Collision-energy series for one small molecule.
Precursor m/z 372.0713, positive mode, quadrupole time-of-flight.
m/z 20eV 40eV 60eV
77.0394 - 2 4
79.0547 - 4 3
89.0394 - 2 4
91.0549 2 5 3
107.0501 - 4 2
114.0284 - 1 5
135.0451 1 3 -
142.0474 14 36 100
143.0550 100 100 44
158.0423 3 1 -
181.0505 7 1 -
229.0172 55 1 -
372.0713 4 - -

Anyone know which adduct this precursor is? [M+H]+
Identify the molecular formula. C16H15F2NO5S
Structure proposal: COc1ccc(CC(=O)O)cc1S(=O)(=O)N(C)c1ccc(F)c(F)c1
